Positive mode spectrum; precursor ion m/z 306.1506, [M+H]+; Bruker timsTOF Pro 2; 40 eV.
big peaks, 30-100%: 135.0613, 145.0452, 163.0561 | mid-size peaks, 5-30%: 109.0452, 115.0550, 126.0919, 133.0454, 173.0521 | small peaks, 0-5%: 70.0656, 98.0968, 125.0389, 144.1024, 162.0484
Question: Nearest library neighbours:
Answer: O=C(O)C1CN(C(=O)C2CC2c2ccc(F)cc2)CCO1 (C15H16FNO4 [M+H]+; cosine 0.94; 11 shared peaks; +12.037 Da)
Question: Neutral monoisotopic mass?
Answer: 305.1427
Question: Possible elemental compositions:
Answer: C17H20FNO3 (+2.0 ppm), C15H22F3NS (+2.7 ppm), C15H17F2N5 (-6.2 ppm), C14H24FNO3S (-9.1 ppm); 27 CHNOPSFCl formulas within 10 ppm
Question: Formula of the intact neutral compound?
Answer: C17H20FNO3
Question: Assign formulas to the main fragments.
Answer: 163.0561 C10H8FO+, 145.0452 C10H6F+, 144.1024 C7H14NO2+, 135.0613 C9H8F+, 133.0454 C9H6F+, 126.0919 C7H12NO+, 125.0389 C10H5+, 109.0452 C7H6F+
Question: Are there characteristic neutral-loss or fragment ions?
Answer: 109.0452 = fluorobenzyl
Question: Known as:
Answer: 3-{N-cyclopropyl-1-[2-(2-fluorophenyl)cyclopropyl]formamido}-2-methylpropanoic acid
Question: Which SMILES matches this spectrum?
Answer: CC(CN(C(=O)C1CC1c1ccccc1F)C1CC1)C(=O)O
